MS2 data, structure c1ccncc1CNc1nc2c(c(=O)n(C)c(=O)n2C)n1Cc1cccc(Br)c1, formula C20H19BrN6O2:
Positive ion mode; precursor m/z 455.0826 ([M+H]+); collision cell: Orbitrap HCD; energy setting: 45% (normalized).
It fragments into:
- high [30-100%]: 93.0574, 194.0676
- mid [5-30%]: 92.0496, 168.9651, 285.1099, 286.1178
- low [0-5%]: 237.0025, 269.0912, 363.0330
